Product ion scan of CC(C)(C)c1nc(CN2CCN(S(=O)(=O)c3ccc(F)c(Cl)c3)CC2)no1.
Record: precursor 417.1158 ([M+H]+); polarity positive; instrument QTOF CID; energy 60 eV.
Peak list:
data = [(68.0499,20,"C4H6N+"),(70.0654,20,"C4H8N+"),(82.0528,12,"C4H6N2+"),(83.0606,41,"C4H7N2+"),(97.0763,100,"C5H9N2+"),(128.9904,16,"C6H3ClF+"),(291.0372,15,"C11H13ClFN2O2S+")]
